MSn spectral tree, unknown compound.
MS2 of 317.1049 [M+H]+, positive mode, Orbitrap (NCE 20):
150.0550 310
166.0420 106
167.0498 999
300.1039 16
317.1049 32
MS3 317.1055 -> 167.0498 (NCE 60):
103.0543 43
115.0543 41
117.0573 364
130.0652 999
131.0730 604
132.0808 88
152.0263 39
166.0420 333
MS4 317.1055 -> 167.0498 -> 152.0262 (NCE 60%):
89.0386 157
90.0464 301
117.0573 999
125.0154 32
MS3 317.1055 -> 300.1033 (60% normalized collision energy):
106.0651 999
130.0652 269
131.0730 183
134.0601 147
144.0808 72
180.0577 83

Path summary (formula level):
C17H18ClN2O2+ -(HO)-> C17H17ClN2O+
{"formula": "C17H17ClN2O2", "smiles": "O=C(NO)c1ccc(CN2CCCc3cc(Cl)ccc32)cc1"}
